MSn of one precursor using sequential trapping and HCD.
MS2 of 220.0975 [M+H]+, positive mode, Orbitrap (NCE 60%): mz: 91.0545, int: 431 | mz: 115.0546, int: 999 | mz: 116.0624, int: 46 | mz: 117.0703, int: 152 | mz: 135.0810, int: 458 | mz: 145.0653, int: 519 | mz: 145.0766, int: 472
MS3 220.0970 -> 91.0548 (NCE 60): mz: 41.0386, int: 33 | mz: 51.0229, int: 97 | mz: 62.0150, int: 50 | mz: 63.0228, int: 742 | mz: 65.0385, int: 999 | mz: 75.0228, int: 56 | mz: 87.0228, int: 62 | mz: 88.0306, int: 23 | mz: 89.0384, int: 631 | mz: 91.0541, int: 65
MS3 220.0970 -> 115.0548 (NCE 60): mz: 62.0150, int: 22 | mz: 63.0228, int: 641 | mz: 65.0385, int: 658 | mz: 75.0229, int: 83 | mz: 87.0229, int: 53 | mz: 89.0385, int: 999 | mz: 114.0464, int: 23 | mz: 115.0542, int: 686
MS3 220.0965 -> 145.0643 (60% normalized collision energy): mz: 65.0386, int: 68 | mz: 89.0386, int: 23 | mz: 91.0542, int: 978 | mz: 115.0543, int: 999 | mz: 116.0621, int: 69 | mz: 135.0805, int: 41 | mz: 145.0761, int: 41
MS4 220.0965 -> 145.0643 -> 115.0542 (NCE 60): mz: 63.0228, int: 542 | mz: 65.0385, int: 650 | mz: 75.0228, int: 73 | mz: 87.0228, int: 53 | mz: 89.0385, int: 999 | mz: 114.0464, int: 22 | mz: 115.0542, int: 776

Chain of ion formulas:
C12H14NO3+ -(C5H7NO3)-> C7H7+
C12H14NO3+ -(C3H7NO3)-> C9H7+
C12H14NO3+ -(C2H5NO2)-> C10H9O+ -(CH2O)-> C9H7+
Q: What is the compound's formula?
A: C12H13NO3
Q: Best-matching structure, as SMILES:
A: O=C(O)CNC(=O)c1ccc2c(c1)CCC2
